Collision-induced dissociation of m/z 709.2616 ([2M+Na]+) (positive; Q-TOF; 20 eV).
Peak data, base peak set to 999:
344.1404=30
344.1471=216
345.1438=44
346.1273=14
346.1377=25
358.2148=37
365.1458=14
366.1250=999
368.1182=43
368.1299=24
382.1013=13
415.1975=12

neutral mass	343.1354
formula	C18H21N3O2S
